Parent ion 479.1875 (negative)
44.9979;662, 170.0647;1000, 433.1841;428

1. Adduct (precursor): [M+HCOO]-
2. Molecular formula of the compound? C23H26N6OS
3. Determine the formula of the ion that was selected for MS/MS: C24H27N6O3S-
4. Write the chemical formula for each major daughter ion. 170.0647 C8H12NOS-
5. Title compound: N-CYCLOHEXYL-2-{[9-(3,4-DIMETHYLPHENYL)PYRAZOLO[1,5-A][1,2,4]TRIAZOLO[3,4-C]PYRAZIN-3-YL]SULFANYL}ACETAMIDE
6. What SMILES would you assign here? Cc1ccc(-c2cc3c4nnc(SCC(=O)NC5CCCCC5)n4ccn3n2)cc1C
7. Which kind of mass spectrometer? Orbitrap ID-X
8. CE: NCE 15
